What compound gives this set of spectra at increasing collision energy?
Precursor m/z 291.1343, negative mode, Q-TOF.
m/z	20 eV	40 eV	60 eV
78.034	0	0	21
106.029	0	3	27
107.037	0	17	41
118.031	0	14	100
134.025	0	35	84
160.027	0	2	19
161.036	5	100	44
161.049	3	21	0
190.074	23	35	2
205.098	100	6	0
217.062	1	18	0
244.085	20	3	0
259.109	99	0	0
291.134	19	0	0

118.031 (C7H4NO-) becomes the base peak at high energy, while 205.098 (C11H13N2O2-) holds that role at low energy.
- Adduct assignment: [M-H]-
- Formula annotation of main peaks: 259.109 C14H15N2O3-, 244.085 C13H12N2O3-, 217.062 C11H9N2O3-, 205.098 C11H13N2O2-, 190.074 C10H10N2O2-, 161.049 C9H7NO2-, 161.036 C8H5N2O2-, 118.031 C7H4NO-
- Formula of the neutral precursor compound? C15H20N2O4
- Which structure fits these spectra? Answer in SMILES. COCCC(=O)Nc1ccc(OC)cc1C(=O)NC1CC1
